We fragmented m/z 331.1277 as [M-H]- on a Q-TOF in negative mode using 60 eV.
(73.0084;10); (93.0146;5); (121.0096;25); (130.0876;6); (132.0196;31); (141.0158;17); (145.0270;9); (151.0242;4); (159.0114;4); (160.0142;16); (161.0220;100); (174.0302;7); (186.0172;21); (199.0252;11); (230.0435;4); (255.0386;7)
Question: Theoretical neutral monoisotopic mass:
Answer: 332.1348
Question: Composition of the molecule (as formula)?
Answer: C15H19F3N2O3
Question: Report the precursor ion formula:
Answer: C15H18F3N2O3-
Question: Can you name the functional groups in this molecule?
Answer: amide, phenol, benzene ring, trifluoromethyl
Question: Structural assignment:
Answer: CNC(=O)C(CC(C)C)NC(=O)c1ccc(C(F)(F)F)cc1O
Question: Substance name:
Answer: 2-{[2-hydroxy-4-(trifluoromethyl)phenyl]formamido}-N,4-dimethylpentanamide
